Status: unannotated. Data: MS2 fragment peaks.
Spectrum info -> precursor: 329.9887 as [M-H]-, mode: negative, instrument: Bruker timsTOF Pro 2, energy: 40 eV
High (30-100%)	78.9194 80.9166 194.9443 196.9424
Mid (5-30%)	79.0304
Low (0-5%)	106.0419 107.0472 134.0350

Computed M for [M-H]-: 329.9887 + 1.0073 = 330.9960
The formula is C14H10BrN3O2 (+1.0 ppm, RDBE 11).
Which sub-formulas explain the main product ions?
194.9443 C8H4BrO-, loss of C6H5N3O
79.0304 C4H3N2-, loss of C10H6BrNO2
78.9194 Br-, loss of C14H9N3O2; bromide
Substructures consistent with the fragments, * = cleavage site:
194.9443 *c1cc2cc(Br)ccc2o1
79.0304 *c1cncnc1
All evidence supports C14H10BrN3O2 with the connectivity O=C(NCc1cncnc1)c1cc2cc(Br)ccc2o1.
